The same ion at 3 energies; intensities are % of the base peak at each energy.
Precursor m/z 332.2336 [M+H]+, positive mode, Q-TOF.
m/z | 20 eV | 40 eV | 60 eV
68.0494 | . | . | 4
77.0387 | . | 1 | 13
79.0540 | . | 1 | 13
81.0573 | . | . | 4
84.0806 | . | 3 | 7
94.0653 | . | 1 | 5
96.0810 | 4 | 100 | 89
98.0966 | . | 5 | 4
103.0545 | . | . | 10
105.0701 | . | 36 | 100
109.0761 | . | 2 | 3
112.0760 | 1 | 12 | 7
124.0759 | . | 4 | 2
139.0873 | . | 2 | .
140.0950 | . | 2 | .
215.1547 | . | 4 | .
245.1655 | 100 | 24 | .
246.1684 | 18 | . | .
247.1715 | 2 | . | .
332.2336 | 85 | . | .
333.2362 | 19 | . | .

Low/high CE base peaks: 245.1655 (C15H21N2O+) / 105.0701 (C8H9+).
fragments: 245.1655 C15H21N2O+; 112.0760 C6H10NO+; 105.0701 C8H9+; 96.0810 C6H10N+; 79.0540 C6H7+; 77.0387 C6H5+
formula: C19H29N3O2
smiles: Cc1cccc(CNC(=O)CN2CCCC(N3CCOCC3)C2)c1
